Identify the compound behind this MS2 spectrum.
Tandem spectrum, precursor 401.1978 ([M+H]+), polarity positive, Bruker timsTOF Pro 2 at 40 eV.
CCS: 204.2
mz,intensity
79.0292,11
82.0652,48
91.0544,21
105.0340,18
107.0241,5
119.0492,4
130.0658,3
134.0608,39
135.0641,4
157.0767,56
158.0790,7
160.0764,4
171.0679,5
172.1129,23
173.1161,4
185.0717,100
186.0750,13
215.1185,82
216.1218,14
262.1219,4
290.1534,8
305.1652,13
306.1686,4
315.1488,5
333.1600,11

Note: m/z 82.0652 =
C5H8N+
Neutral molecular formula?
C24H24N4O2
What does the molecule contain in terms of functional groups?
amide; benzene ring; piperidine; pyrazole
SMILES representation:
Cc1cccc2nc(C3CCN(C(=O)c4ccc(Cn5cccn5)cc4)CC3)oc12
Name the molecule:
7-methyl-2-(1-{4-[(1H-pyrazol-1-yl)methyl]benzoyl}piperidin-4-yl)-1,3-benzoxazole
